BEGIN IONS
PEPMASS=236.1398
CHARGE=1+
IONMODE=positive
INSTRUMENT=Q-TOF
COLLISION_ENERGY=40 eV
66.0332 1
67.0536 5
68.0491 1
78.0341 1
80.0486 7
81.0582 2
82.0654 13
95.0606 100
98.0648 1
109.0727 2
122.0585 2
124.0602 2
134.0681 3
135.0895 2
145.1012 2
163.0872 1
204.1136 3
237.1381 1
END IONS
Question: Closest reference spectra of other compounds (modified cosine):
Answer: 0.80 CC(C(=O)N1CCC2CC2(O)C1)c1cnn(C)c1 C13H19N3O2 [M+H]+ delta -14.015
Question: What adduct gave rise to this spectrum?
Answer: [M+H-CH3OH]+
Question: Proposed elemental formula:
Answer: C13H21N3O3
Question: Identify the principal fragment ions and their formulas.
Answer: 204.1136 C11H14N3O+; 95.0606 C5H7N2+; 82.0654 C5H8N+; 80.0486 C5H6N+; 67.0536 C5H7+
Question: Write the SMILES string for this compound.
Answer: C(C(=O)N1CC(OC)CC1COC)c1ccnn1C
